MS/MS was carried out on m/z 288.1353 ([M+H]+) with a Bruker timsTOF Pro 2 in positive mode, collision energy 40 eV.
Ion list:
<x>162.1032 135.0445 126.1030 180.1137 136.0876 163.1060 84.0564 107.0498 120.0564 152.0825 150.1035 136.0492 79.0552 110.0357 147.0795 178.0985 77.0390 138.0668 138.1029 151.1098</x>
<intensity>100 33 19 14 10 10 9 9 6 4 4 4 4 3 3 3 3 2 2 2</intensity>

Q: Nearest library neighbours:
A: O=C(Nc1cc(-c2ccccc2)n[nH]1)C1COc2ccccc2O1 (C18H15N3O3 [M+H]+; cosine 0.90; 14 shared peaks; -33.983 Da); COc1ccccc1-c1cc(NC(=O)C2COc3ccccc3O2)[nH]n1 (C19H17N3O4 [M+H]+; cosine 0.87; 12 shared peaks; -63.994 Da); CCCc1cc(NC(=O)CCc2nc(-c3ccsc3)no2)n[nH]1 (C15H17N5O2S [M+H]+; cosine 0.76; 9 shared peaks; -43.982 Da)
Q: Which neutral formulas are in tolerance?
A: C13H22NO4P (-2.2 ppm), C7H19ClFN7O2 (+2.6 ppm), C15H17N3O3 (+3.6 ppm), C11H23ClFNO4 (-6.8 ppm); 28 CHNOPSFCl formulas within 10 ppm
Q: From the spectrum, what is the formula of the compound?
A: C15H17N3O3
Q: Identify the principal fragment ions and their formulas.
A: 180.1137 C9H14N3O+; 162.1032 C9H12N3+; 136.0876 C7H10N3+; 135.0445 C8H7O2+; 126.1030 C6H12N3+
Q: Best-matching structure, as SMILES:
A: CC(C)c1cc(NC(=O)C2COc3ccccc3O2)[nH]n1
Q: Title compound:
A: N-[3-(propan-2-yl)-1H-pyrazol-5-yl]-2,3-dihydro-1,4-benzodioxine-2-carboxamide
